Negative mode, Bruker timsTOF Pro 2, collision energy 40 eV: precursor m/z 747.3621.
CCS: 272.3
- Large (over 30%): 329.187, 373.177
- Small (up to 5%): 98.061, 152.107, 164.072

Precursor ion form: [2M-H]-. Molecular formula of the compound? C20H26N2O5. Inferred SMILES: CCOc1ccc(C(=O)N2CCC(NC(=O)C3(C(=O)O)CCC3)CC2)cc1.
